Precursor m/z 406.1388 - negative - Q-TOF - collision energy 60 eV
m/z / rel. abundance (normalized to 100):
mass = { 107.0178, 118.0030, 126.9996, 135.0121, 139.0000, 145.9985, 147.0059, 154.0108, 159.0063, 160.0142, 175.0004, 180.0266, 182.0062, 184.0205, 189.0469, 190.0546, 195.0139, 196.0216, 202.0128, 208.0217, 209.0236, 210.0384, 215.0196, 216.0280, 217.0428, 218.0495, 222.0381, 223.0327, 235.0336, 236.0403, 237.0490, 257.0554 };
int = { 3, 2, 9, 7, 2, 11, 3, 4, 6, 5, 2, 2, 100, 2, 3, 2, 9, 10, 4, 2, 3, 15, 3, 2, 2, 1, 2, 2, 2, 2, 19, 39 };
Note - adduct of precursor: [M-H]-
Exact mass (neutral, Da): 407.1457
To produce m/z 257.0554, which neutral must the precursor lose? C9H11NO
Proposed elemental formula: C20H20F3N3O3
Groups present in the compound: amide, phenol, urea, benzene ring, piperazine, aryl fluoride
Give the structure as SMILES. CN(Cc1ccccc1)C(=O)N1CCN(C(=O)c2cc(F)c(F)c(O)c2F)CC1
Title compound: N-benzyl-N-methyl-4-(2,4,5-trifluoro-3-hydroxybenzoyl)piperazine-1-carboxamide
